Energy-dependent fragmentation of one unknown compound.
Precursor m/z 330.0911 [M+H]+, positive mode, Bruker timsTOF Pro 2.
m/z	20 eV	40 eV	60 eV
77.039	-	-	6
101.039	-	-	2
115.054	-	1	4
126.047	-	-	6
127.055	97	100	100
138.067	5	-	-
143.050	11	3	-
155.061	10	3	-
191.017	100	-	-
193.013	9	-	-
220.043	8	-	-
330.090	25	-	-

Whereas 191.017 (C10H7O2S+) is the most intense fragment under gentle conditions, 127.055 (C10H7+) prevails under harsh ones.
FRAGMENTS	191.017 C10H7O2S+; 127.055 C10H7+
FORMULA	C16H15N3O3S
NAME	N-[(3-cyclopropyl-1,2,4-oxadiazol-5-yl)methyl]naphthalene-1-sulfonamide
SMILES	O=S(=O)(NCc1nc(C2CC2)no1)c1cccc2ccccc12
